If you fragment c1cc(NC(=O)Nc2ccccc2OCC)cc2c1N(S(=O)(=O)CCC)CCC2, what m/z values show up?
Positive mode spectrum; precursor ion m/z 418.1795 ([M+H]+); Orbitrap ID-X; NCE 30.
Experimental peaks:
>30%: 138.091 [C8H12NO+]
5-30%: 110.060 [C6H8NO+]; 147.091 [C9H11N2+]
<5%: 109.052 [C6H7NO+]
